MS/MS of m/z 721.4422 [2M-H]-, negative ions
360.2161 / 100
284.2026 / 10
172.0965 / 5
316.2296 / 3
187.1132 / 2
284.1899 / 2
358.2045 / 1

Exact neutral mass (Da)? 361.2253. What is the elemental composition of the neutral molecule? C21H31NO4. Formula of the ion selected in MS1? C42H61N2O8-. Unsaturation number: 7. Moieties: carboxylic acid, amide, methoxy, benzene ring, piperidine. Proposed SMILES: COCC1(C(=O)O)CCCN(C(=O)CCc2ccc(C(C)(C)C)cc2)C1. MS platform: Bruker timsTOF Pro 2. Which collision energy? stepped 20/40/60 eV. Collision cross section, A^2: 270.2.
